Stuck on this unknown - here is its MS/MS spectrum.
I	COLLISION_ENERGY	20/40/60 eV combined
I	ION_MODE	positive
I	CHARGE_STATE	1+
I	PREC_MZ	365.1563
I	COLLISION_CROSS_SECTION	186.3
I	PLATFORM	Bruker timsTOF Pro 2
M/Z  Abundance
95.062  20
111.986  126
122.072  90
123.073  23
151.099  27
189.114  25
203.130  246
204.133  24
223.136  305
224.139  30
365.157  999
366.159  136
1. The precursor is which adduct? [M+H]+
2. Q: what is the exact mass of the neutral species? 364.1482
3. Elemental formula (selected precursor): C16H22FN6OS+
4. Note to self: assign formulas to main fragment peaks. 223.136 C11H16FN4+; 111.986 C4H2NOS+
5. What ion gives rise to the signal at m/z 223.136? C11H16FN4+
6. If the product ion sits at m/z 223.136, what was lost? C5H6N2OS
7. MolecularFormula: C16H21FN6OS
8. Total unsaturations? 9
9. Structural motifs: amide, aniline nitrogen, pyrrolidine, thiazole, pyrimidine
10. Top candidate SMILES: CN(CC1CC(F)CN1c1ccnc(N(C)C)n1)C(=O)c1cscn1
